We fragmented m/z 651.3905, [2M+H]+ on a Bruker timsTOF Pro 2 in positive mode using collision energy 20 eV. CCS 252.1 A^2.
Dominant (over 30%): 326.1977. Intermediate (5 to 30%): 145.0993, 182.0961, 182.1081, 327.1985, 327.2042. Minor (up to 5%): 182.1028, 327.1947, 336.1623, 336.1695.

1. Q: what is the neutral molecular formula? C18H23N5O
2. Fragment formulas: 326.1977 C18H24N5O+, 182.1028 C7H12N5O+, 145.0993 C11H13+
3. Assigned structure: Cc1ccc2c(c1)C(n1cc(CN3CCNC(=O)C3)nn1)CCC2
